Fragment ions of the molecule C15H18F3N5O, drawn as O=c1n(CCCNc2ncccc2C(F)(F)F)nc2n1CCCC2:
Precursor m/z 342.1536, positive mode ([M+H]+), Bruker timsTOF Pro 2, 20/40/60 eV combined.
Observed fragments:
82.065: 75
110.041: 8
114.092: 61
128.031: 15
140.083: 11
151.099: 9
152.083: 100
155.042: 6
175.049: 11
179.130: 57
180.114: 48
183.074: 13
203.080: 18
302.142: 12
322.148: 8
342.155: 85
Ion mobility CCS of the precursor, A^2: 173.7
